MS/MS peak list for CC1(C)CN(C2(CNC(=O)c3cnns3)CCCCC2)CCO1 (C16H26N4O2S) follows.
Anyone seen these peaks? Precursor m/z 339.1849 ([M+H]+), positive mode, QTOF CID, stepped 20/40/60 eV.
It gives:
> 30 %: m/z 95.086	116.108	311.179	339.186
5–30 %: m/z 67.055	91.055	93.070	98.097	102.001	163.100	196.080	224.086
Ion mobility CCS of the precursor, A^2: 180.5
